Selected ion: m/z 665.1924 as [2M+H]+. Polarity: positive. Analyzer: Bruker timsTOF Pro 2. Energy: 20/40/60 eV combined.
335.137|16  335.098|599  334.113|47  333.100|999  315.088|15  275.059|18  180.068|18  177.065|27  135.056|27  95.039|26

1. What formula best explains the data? C17H17ClN2O3
2. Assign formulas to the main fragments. 333.100 C17H18ClN2O3+
3. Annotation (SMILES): CC1COC(c2ccccc2Cl)CN1C(=O)c1cc[nH]c(=O)c1
